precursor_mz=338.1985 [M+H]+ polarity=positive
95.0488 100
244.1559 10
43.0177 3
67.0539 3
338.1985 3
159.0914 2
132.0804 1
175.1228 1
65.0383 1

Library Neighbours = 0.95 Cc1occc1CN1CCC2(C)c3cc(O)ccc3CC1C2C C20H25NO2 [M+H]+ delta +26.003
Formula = C19H23N5O
Fragments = 244.1559 C13H18N5+, 95.0488 C6H7O+, 67.0539 C5H7+
Smiles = Cc1ccc(Cn2cc(CN3CCN(c4ccccc4)CC3)nn2)o1
Instrument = Orbitrap ID-X
Collision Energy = NCE 20/30/60 merged
